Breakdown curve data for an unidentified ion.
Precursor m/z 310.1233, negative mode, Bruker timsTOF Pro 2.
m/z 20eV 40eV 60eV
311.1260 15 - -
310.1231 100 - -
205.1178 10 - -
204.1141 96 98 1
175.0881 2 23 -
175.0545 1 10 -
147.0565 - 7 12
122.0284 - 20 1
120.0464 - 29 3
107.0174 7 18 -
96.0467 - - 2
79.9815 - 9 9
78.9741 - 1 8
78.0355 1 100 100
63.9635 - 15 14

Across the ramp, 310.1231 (C14H20N3O3S-) is the base peak at the low end and 78.0355 (C5H4N-) at the high end.
{"adduct": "[M-H]-", "formula": "C14H21N3O3S", "smiles": "CCCS(=O)(=O)N1CCC(NC(=O)c2ccncc2)CC1"}
